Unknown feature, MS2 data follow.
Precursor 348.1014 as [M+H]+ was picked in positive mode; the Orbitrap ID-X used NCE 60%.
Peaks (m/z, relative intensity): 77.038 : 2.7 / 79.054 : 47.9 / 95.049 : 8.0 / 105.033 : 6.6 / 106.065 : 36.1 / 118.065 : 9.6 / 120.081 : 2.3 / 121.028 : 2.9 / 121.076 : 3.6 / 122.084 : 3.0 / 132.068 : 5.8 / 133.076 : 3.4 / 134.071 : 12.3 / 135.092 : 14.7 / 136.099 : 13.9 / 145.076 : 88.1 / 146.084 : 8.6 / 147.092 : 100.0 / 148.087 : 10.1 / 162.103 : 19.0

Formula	C16H17N3O4S
Smiles	c1(C(=O)O)cccc(S(=O)(=O)NC2CCc3nc(C)ncc3C2)c1
